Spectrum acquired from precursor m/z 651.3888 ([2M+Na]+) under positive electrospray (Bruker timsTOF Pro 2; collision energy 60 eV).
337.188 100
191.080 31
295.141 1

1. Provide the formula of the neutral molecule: C19H26N2O2
2. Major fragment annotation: 337.188 C19H26N2NaO2+, 191.080 C8H12N2NaO2+
3. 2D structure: CCCC(C)(NC(=O)c1ccc(CN(C)C)o1)c1ccccc1
